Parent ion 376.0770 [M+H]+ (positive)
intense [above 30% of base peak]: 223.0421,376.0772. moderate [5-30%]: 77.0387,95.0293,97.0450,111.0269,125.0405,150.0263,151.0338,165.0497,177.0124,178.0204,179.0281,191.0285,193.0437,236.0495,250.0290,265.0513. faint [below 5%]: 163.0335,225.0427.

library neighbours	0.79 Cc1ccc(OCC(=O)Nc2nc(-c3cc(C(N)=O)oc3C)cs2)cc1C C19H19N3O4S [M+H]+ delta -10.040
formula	C17H14FN3O4S
fragments	125.0405 C7H6FO+; 97.0450 C6H6F+; 95.0293 C6H4F+; 77.0387 C6H5+
groups	amide; benzene ring; furan; thiazole; aryl fluoride
smiles	Cc1oc(C(N)=O)cc1-c1csc(NC(=O)COc2ccccc2F)n1
name	4-{2-[2-(2-fluorophenoxy)acetamido]-1,3-thiazol-4-yl}-5-methylfuran-2-carboxamide
instrument	Bruker timsTOF Pro 2
collision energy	20/40/60 eV combined
ccs	191.1
